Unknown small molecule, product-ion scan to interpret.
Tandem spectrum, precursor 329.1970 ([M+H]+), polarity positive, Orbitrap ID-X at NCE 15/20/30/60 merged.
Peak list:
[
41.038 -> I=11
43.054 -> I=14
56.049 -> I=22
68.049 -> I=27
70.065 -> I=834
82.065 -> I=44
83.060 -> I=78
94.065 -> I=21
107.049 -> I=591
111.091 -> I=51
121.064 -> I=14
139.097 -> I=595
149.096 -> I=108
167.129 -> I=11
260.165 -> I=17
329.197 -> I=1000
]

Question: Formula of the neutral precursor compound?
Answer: C18H24N4O2
Question: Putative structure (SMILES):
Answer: CCCOc1ccc(CCC(=O)N2CCC(n3ccnn3)C2)cc1
